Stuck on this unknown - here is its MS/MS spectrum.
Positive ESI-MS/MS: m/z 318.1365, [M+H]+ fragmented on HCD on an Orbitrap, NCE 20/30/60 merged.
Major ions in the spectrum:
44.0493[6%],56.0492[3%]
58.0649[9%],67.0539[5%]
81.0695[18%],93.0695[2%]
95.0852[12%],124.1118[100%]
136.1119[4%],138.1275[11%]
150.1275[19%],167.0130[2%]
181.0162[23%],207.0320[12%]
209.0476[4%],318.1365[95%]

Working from [M+H]+: M = 318.1365 - 1.0073 = 317.1292 Da.
18 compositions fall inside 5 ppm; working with C17H20ClN3O (-0.8 ppm; RDBE 9).
Subformula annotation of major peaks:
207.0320 C10H8ClN2O+, loss of C7H13N
181.0162 C8H6ClN2O+, loss of C9H15N
150.1275 C10H16N+, loss of C7H5ClN2O
138.1275 C9H16N+, loss of C8H5ClN2O
124.1118 C8H14N+, loss of C9H7ClN2O
95.0852 C7H11+, loss of C10H10ClN3O
81.0695 C6H9+, loss of C11H12ClN3O
58.0649 C3H8N+, loss of C14H13ClN2O
44.0493 C2H6N+, loss of C15H15ClN2O
Proposed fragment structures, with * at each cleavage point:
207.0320 *C1CN(c2nc3cc(Cl)ccc3o2)C1
150.1275 *CC(C*)N1CC2CCCC2C1
124.1118 *C(*)N1CC2CCCC2C1
95.0852 *CC1CCCC1C*
In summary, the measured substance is Clc1ccc2oc(N3CC(N4CC5CCCC5C4)C3)nc2c1, of composition C17H20ClN3O.
